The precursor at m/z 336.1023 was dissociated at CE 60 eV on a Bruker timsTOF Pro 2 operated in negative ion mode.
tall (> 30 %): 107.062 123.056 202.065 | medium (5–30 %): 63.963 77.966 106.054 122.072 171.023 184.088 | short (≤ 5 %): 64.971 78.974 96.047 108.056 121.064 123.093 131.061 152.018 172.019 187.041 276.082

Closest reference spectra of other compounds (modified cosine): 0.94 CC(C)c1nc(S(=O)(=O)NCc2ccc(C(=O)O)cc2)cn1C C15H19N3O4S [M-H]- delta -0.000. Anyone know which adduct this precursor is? [M-H]-. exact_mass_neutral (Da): 337.1096. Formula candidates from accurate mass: C15H19N3O4S (-0.2 ppm), C12H17F6NO3 (-5.0 ppm), C11H20F4NO4P (+8.8 ppm); 69 CHNOPSFCl formulas within 10 ppm. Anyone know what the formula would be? C15H19N3O4S. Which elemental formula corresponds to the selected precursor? C15H18N3O4S-. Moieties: carboxylic acid, sulfonamide, benzene ring, imidazole. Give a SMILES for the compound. CC(C)c1nc(S(=O)(=O)NCc2cccc(C(=O)O)c2)cn1C.
